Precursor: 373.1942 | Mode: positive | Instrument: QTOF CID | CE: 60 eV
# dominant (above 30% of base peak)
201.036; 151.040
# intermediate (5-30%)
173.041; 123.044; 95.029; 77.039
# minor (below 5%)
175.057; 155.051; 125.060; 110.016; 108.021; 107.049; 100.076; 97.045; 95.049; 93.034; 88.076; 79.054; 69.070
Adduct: [M+H]+
Neutral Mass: 372.1861
Candidate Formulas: C12H30FN6O2PS (-0.9 ppm), C18H26F2N2O4 (+2.3 ppm), C17H29F4O2P (+7.5 ppm), C15H26FN6O2P (+8.2 ppm); 71 CHNOPSFCl formulas within 10 ppm
Formula: C18H26F2N2O4
Fragments: 201.036 C9H7F2O3+; 123.044 C7H7O2+; 77.039 C6H5+
Groups: amide, methoxy, tertiary amine, benzene ring, morpholine
Smiles: C(CNC(=O)c1ccc(OC(F)F)c(OC)c1)(C(C)C)N1CCOCC1
Name: 4-(difluoromethoxy)-3-methoxy-N-[3-methyl-2-(morpholin-4-yl)butyl]benzamide
